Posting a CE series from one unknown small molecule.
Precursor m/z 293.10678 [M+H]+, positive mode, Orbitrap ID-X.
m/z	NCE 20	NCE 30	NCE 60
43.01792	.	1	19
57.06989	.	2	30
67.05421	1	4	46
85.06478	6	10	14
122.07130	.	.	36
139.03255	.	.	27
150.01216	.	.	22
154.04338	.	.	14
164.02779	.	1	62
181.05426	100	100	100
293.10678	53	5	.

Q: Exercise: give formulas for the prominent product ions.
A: 181.05426 C7H9N4S+; 164.02779 C7H6N3S+; 150.01216 C6H4N3S+; 139.03255 C6H7N2S+; 85.06478 C5H9O+; 67.05421 C5H7+; 57.06989 C4H9+; 43.01792 C2H3O+
Q: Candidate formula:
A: C13H16N4O2S
Q: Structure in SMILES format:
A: Cn1cc(-c2csc(NC(=O)C3CCOCC3)n2)cn1
